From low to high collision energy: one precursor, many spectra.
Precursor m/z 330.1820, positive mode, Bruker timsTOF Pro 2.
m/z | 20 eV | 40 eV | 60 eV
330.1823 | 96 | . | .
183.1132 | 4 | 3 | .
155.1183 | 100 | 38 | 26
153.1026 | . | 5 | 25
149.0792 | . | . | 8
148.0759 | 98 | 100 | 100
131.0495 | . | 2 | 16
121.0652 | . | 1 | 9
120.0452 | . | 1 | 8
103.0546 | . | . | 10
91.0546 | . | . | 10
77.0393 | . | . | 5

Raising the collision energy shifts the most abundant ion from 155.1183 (C8H15N2O+) to 148.0759 (C9H10NO+).
Q: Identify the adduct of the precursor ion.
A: [M+H]+
Q: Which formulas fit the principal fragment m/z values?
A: 155.1183 C8H15N2O+, 153.1026 C8H13N2O+, 148.0759 C9H10NO+, 131.0495 C9H7O+, 103.0546 C8H7+
Q: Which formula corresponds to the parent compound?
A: C18H23N3O3
Q: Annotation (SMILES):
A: O=C(C1NCCOc2ccccc21)N1CCC2(CCNC2=O)CC1
